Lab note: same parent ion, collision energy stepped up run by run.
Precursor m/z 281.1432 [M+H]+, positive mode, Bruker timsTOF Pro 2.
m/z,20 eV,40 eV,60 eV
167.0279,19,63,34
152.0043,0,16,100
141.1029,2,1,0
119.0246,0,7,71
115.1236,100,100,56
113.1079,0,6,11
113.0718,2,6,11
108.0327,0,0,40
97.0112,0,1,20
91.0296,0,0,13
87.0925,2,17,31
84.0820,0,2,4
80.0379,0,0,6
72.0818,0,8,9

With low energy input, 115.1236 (C6H15N2+) is the prominent product ion; with high energy input, 152.0043 (C6H4N2OS+) is.
fragments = 167.0279 C7H7N2OS+; 152.0043 C6H4N2OS+; 119.0246 C6H3N2O+; 115.1236 C6H15N2+; 113.1079 C6H13N2+; 113.0718 C5H9N2O+; 108.0327 C5H4N2O+; 91.0296 C5H3N2+
formula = C13H20N4OS
smiles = CSc1cc(NC(=O)N2CCCN(C)CC2)ccn1
name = 4-methyl-N-[2-(methylsulfanyl)pyridin-4-yl]-1,4-diazepane-1-carboxamide
